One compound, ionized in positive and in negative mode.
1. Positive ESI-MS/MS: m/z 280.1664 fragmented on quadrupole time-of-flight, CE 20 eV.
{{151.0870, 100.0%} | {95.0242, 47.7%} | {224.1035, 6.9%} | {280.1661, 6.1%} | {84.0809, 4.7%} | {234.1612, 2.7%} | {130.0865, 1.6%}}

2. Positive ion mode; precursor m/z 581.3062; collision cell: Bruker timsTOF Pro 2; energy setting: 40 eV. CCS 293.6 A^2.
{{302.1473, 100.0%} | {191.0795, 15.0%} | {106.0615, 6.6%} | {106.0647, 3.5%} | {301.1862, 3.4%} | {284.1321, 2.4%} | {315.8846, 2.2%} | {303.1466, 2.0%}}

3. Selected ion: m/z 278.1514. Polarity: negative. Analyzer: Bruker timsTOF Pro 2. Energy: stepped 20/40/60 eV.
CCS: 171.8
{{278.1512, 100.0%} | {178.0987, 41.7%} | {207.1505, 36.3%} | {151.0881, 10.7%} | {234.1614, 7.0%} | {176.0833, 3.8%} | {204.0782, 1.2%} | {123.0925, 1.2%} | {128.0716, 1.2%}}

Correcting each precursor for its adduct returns 279.1591 from 280.1664 as [M+H]+; 279.1585 from 581.3062 as [2M+Na]+; 279.1587 from 278.1514 as [M-H]-.
FORMULA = C14H21N3O3
FRAGMENTS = from the [M+H]+ precursor, 224.1035 C10H14N3O3+, 151.0870 C8H11N2O+, 95.0242 C4H3N2O+, 84.0809 C5H10N+
SMILES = CC(C)(C)n1cc(C(=O)N2CCCCC2C(=O)O)cn1
